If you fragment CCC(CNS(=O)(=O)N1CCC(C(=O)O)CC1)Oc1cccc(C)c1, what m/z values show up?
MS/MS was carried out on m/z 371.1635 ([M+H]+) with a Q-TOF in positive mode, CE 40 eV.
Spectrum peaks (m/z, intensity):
'82.066','30' C5H8N+
'84.082','13' C5H10N+
'112.076','27' C6H10NO+
'127.063','12' C6H9NO2+
'128.071','11' C6H10NO2+
'146.027','5' C5H8NO2S+
'163.054','39'
'164.038','100' C5H10NO3S+
'175.054','29'
'191.049','26'
'192.036','9' C9H8N2OS+
'221.059','6' C7H13N2O4S+
Collision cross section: 180.6
